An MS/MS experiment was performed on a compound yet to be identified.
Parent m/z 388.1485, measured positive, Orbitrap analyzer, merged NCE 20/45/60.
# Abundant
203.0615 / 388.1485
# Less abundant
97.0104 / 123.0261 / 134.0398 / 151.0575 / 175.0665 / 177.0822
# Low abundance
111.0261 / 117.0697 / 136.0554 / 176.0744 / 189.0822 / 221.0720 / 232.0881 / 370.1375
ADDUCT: [M+H]+
FORMULA: C20H22FN3O2S
SMILES: Cn1nc(-c2ccc(F)cc2)cc1C(=O)NCCC(CCO)c1cccs1
